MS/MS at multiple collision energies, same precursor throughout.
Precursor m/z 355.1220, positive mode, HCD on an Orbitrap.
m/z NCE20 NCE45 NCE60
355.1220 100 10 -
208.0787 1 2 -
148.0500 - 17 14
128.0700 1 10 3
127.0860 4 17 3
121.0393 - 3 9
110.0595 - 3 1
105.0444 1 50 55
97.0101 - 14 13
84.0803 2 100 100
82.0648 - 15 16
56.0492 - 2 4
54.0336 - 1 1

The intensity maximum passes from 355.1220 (C18H19N4O2S+) at low energy to 84.0803 (C5H10N+) at high energy.
ADDUCT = [M+H]+
FRAGMENTS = 148.0500 C7H6N3O+; 105.0444 C6H5N2+; 97.0101 C5H5S+; 84.0803 C5H10N+; 82.0648 C5H8N+
FORMULA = C18H18N4O2S
NAME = 1-{2-[3-(PYRIDIN-4-YL)-1,2,4-OXADIAZOL-5-YL]PIPERIDIN-1-YL}-2-(THIOPHEN-3-YL)ETHAN-1-ONE
SMILES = O=C(Cc1ccsc1)N1CCCCC1c1nc(-c2ccncc2)no1
